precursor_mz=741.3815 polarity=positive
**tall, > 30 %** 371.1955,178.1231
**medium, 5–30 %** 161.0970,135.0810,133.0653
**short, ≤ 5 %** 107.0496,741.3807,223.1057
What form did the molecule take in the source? [2M+H]+
Neutral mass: 370.1868
Formula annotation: C19H25F3N2O2
Top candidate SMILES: CCOc1ccc(C2CC2NC(=O)NC2CCC(C(F)(F)F)CC2)cc1
Instrument: Bruker timsTOF Pro 2
Which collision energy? 20/40/60 eV combined
CCS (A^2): 278.9
